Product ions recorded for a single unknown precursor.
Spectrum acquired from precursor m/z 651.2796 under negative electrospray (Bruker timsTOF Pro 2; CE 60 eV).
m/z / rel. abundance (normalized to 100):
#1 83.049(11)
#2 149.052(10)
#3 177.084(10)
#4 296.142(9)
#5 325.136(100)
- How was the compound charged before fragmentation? [2M-H]-
- Formula: C16H20F2N2O3
- Which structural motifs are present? carboxylic acid; amide; aniline nitrogen; benzene ring; pyrrolidine; aryl fluoride
- Give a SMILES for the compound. O=C(O)CCCCC(=O)NC1CCN(c2c(F)cccc2F)C1
